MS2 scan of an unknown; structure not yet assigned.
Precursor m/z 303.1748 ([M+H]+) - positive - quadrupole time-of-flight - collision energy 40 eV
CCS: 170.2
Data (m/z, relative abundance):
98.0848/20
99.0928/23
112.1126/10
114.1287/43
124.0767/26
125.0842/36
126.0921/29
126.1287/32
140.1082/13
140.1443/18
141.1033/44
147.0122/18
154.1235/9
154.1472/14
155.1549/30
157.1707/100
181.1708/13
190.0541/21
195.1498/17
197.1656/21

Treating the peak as [M+H]+ leaves a neutral of 303.1748 - 1.0073 = 302.1675 Da.
Mass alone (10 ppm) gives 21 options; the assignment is C14H26N2O3S, error +3.7 ppm, RDBE 3.
Annotated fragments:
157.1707 C9H21N2+, loss of C5H6O3S
155.1549 C9H19N2+, loss of C5H8O3S
141.1033 C7H13N2O+, loss of C7H14O2S
126.1287 C8H16N+, loss of C6H11NO3S
126.0921 C7H12NO+, loss of C7H15NO2S
125.0842 C7H11NO+, loss of C7H16NO2S
114.1287 C7H16N+, loss of C7H11NO3S
Structure: CC(C)CC1CN(C)CCN1C(=O)CC1CS(=O)(=O)C1 (C14H26N2O3S).
